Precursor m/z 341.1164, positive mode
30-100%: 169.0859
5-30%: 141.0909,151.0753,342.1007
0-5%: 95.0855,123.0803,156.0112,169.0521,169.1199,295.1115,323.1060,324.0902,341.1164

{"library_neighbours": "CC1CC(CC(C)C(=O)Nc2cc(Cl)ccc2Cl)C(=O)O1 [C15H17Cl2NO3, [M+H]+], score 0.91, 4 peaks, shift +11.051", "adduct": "[M+H]+", "candidate_formulas": "C15H20N2O5S (-0.5 ppm), C8H15ClF2N10O (+1.3 ppm), C16H16N6OS (-4.4 ppm); 41 CHNOPSFCl formulas within 5 ppm", "formula": "C15H20N2O5S", "fragments": "295.1115 C14H19N2O3S+, 169.0859 C9H13O3+, 151.0753 C9H11O2+, 141.0909 C8H13O2+", "smiles": "CC1(C)CC(CCC(=O)Nc2ccc(S(N)(=O)=O)cc2)C(=O)O1", "instrument": "Orbitrap ID-X", "collision_energy": "NCE 15"}
